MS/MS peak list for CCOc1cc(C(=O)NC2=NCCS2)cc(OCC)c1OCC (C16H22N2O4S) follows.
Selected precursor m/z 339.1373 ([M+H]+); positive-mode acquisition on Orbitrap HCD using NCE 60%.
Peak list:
#,MZ,RA
1,224.071,2
2,209.081,48
3,199.096,2
4,196.075,4
5,181.049,60
6,171.065,3
7,155.081,4
8,153.018,100
9,143.034,9
10,137.071,3
11,135.044,2
12,125.059,5
13,125.023,7
14,109.039,3
15,107.049,4
16,97.065,3
17,79.018,2
